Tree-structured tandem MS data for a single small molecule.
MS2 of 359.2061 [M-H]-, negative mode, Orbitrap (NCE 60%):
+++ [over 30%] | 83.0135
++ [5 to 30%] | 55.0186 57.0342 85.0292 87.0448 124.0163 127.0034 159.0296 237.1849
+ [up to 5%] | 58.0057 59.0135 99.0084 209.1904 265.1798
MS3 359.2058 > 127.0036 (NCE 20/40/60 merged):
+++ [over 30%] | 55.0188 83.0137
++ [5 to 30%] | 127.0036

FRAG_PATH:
C18H31O7- -(C13H28O3)-> C5H3O4-
formula	C18H32O7
class	Organic acids and derivatives > Carboxylic acids and derivatives > Tricarboxylic acids and derivatives
smiles	CCCCCCCCCCC(C(=O)O)C(O)(CCC(=O)OC)C(=O)O
